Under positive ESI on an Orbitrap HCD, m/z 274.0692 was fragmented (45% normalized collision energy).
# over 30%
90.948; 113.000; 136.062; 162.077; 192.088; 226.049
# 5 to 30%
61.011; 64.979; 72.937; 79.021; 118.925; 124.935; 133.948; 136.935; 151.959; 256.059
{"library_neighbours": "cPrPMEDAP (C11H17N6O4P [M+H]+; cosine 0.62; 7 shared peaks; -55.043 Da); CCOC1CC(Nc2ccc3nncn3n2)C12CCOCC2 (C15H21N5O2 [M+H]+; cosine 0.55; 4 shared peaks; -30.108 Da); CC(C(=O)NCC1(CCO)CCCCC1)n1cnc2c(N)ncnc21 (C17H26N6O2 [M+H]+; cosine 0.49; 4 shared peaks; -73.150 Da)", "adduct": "[M+H]+", "formula": "C8H12N5O4P"}
